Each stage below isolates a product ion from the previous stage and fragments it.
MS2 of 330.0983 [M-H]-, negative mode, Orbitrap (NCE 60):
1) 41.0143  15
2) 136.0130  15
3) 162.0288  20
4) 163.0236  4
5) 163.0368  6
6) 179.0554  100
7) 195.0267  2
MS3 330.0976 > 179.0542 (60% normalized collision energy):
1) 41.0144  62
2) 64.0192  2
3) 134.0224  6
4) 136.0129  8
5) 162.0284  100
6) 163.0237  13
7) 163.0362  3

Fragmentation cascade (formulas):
C13H12F4N5O- -(C8H6FNO)-> C5H6F3N4-
{"formula": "C13H13F4N5O", "smiles": "n1[nH]c(C(C)NC(=O)Nc2cccc(C)c2F)nc1C(F)(F)F"}
